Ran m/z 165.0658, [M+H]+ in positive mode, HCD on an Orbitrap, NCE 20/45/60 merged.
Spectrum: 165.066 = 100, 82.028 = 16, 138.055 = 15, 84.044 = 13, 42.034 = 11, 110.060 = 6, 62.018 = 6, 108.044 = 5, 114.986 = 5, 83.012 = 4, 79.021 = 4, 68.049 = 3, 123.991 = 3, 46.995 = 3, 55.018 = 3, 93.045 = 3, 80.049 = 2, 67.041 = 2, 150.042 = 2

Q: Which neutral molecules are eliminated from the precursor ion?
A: CHN (hydrogen cyanide) to 138.055
Q: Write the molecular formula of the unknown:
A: C8H8N2O2
Q: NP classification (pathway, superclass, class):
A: Alkaloids; Nicotinic acid alkaloids; Pyridine alkaloids
Q: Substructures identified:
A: methoxy; nitrile; pyridine
Q: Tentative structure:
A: COc1ccn(C)c(=O)c1C#N
Q: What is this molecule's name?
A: Ricinine
Q: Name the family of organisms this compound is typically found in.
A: Euphorbiaceae
